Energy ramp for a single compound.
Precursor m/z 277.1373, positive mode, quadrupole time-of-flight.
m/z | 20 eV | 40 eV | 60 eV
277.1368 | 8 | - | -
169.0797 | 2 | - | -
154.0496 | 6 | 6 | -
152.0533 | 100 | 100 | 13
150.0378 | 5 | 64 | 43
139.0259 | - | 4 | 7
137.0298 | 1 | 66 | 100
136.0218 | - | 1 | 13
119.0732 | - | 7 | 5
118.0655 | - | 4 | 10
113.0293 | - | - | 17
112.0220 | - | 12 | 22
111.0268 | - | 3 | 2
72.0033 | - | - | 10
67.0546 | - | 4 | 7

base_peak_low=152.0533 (C8H10NS+); base_peak_high=137.0298 (C7H7NS+)
ADDUCT: [M+H]+
FRAGMENTS: 152.0533 C8H10NS+; 150.0378 C8H8NS+; 137.0298 C7H7NS+; 136.0218 C7H6NS+; 118.0655 C8H8N+; 113.0293 C5H7NS+; 112.0220 C5H6NS+
FORMULA: C15H20N2OS
SMILES: Cc1csc(C(NC(=O)CC2C=CCC2)C2CC2)n1
